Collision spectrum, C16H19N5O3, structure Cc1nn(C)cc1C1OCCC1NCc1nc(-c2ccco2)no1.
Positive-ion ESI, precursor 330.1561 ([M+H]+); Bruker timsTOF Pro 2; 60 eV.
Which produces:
68.050 5 C4H6N+
77.039 4
80.050 7 C5H6N+
82.066 5 C5H8N+
94.066 13 C6H8N+
97.077 7 C5H9N2+
106.065 5 C7H8N+
108.068 4 C6H8N2+
109.076 100 C6H9N2+
119.061 6 C7H7N2+
121.076 6 C7H9N2+
123.092 18 C7H11N2+
131.061 4 C8H7N2+
132.069 5 C8H8N2+
133.077 5 C8H9N2+
135.092 7 C8H11N2+
147.092 6 C9H11N2+
148.087 10 C8H10N3+
149.096 4
160.087 5 C9H10N3+
CCS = 168.0
